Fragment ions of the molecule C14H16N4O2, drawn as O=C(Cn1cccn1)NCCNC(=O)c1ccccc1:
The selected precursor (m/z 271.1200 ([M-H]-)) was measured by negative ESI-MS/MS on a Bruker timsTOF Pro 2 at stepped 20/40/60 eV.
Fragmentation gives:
120.044|28 <C7H6NO->; 146.057|19; 163.088|40 <C9H11N2O->; 271.121|100 <C14H15N4O2->
Ion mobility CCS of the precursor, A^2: 176.3
